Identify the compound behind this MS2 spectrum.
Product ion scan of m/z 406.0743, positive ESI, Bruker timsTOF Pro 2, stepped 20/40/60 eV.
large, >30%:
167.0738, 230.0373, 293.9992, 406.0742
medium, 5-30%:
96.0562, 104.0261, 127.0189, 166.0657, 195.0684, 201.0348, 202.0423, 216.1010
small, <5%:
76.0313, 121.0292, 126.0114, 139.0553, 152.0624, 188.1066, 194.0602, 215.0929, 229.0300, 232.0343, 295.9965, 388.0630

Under [M+H]+, neutral M equals 406.0743 - 1.0073 = 405.0670 Da.
Mass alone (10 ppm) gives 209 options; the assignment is C17H16ClN5O3S, error +1.9 ppm, RDBE 12.
Main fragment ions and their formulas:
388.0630 C17H15ClN5O2S+, loss of water (H2O)
293.9992 C13H9ClNO3S+, loss of C4H8N4
96.0562 C4H6N3+, loss of C13H11ClN2O3S
76.0313 C6H4+, loss of C11H13ClN5O3S
Fragments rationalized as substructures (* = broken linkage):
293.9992 *C(=O)c1ccc(S(=O)(=O)Nc2ccccc2Cl)cc1
96.0562 *Cc1ncnn1C
This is 4-[(2-chlorophenyl)sulfamoyl]-N-[(1-methyl-1H-1,2,4-triazol-5-yl)methyl]benzamide (C17H16ClN5O3S): Cn1ncnc1CNC(=O)c1ccc(S(=O)(=O)Nc2ccccc2Cl)cc1
